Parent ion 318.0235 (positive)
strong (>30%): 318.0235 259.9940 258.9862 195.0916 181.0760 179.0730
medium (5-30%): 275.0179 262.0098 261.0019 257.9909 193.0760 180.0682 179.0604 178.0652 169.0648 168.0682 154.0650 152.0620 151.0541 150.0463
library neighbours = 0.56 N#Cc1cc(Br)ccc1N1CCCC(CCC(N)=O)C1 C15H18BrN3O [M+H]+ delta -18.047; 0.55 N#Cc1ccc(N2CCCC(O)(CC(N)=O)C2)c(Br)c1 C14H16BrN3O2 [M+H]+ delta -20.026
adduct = [M+H]+
formula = C14H12BrN3O
fragments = 259.9940 C12H9BrN2+; 258.9862 C12H8BrN2+; 195.0916 C13H11N2+; 181.0760 C12H9N2+; 180.0682 C12H8N2+; 179.0730 C13H9N+; 179.0604 C12H7N2+; 178.0652 C13H8N+
smiles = Nc1ncc(Br)cc1-c1ccc2c(c1)CCNC2=O
name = 6-(2-amino-5-bromopyridin-3-yl)-3,4-dihydroisoquinolin-1(2H)-one
instrument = Orbitrap ID-X, MSn scans merged into one pseudo-MS2
collision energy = merged NCE 20/40/60
